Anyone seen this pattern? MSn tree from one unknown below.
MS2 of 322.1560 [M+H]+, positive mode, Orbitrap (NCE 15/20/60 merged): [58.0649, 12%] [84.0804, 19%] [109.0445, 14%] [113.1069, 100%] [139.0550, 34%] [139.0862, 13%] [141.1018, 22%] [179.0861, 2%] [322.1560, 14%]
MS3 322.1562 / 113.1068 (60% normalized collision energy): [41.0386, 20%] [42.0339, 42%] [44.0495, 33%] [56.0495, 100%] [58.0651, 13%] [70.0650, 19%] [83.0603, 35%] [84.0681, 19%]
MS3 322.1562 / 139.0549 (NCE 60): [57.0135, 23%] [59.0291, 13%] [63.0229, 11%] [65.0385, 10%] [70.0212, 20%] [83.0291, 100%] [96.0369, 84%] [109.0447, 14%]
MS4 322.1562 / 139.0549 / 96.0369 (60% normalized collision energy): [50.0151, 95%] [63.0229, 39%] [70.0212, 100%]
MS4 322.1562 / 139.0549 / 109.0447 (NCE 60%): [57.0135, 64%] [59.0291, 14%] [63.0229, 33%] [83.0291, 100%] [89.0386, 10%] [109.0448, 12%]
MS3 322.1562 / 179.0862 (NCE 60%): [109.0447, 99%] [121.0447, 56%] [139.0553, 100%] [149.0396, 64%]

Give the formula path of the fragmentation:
C16H21FN3O3+, minus C10H8FNO3 gives C6H13N2+
C16H21FN3O3+, minus C8H13N3O2 gives C8H8FO+, minus C2H3O gives C6H5F+
C16H21FN3O3+, minus C8H13N3O2 gives C8H8FO+, minus CH2O gives C7H6F+
Formula	C16H20FN3O3
Smiles	C1CC1N1CCN(C(=O)NCc2cc(F)cc(OC)c2)CC1=O
